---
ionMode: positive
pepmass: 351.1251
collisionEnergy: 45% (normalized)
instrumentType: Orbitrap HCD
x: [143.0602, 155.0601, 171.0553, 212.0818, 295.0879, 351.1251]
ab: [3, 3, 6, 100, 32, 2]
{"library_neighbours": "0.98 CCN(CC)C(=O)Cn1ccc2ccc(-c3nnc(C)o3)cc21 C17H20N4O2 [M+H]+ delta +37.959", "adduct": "[M+H]+", "neutral_mass": "350.1179", "candidate_formulas": "C19H15FN4O2 (-0.2 ppm), C13H20ClF5N2O (-1.7 ppm), C9H24FN4O5PS (-3.1 ppm), C15H24Cl2F4 (-3.7 ppm), C16H21F3O3S (+4.2 ppm); 49 CHNOPSFCl formulas within 5 ppm", "formula": "C19H15FN4O2", "precursor_ion": "C19H16FN4O2+", "rdbe": "14", "smiles": "Cc1nnc(-c2ccc3ccn(CC(=O)Nc4ccccc4F)c3c2)o1"}
